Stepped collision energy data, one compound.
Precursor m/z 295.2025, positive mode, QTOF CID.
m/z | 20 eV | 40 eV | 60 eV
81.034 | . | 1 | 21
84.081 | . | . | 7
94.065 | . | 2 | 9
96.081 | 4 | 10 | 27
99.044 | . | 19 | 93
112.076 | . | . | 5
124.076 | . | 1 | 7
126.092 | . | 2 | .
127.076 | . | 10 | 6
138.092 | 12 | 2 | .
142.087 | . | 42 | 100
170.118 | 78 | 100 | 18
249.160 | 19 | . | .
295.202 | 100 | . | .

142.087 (C7H12NO2+) becomes the base peak at high energy, while 295.202 (C16H27N2O3+) holds that role at low energy.
{"adduct": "[M+H]+", "fragments": "249.160 C14H21N2O2+, 170.118 C9H16NO2+, 142.087 C7H12NO2+, 138.092 C8H12NO+, 99.044 C5H7O2+, 96.081 C6H10N+, 81.034 C5H5O+", "formula": "C16H26N2O3", "smiles": "CCOC(=O)C1CCN(Cc2ncc(C(C)(C)C)o2)CC1", "name": "ethyl 1-[(5-tert-butyl-1,3-oxazol-2-yl)methyl]piperidine-4-carboxylate"}
